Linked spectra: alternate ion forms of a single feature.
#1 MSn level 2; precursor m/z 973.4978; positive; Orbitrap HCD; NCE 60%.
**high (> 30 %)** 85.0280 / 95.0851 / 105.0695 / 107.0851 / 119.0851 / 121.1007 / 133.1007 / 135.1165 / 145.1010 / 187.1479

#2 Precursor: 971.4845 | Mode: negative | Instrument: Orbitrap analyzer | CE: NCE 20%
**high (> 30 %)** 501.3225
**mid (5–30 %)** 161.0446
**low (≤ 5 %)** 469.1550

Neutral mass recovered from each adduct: 972.4905 from 973.4978 as [M+H]+; 972.4918 from 971.4845 as [M-H]-.
1. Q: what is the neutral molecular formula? C48H76O20
2. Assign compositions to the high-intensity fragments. from the [M-H]- precursor, 501.3225 C30H45O6-, 469.1550 C18H29O14-
3. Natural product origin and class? Terpenoids > Triterpenoids > Lupane triterpenoids
4. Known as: Isochiisanoside
5. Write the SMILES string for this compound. C=C(C)C1CCC2(C(=O)OC3OC(COC4OC(CO)C(OC5OC(C)C(O)C(O)C5O)C(O)C4O)C(O)C(O)C3O)CCC3(C)C(CC(O)C4C5(C)C(CC(=O)O)OC(C)(C)C5CCC43C)C12
6. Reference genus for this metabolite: Eleutherococcus
